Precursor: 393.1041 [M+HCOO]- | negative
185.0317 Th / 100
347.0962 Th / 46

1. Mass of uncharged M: 348.1059
2. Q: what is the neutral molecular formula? C14H11F3N8
3. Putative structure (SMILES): FC(F)(F)c1nc2ccccc2n1CCNc1ccc2nnnn2n1
4. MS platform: Orbitrap ID-X
5. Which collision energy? NCE 15/20/60 merged
